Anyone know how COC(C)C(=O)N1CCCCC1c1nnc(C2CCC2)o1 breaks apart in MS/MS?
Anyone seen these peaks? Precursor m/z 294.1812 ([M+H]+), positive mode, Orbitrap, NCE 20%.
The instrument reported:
294.1813: 4 [C15H24N3O3+]
234.1602: 26 [C13H20N3O+]
208.1445: 9 [C11H18N3O+]
170.1176: 27 [C9H16NO2+]
155.1177: 4
142.1225: 3 [C8H16NO+]
135.0916: 3 [C8H11N2+]
125.0708: 42 [C6H9N2O+]
110.0963: 16 [C7H12N+]
109.0759: 7 [C6H9N2+]
84.0806: 100 [C5H10N+]
59.0491: 8 [C3H7O+]
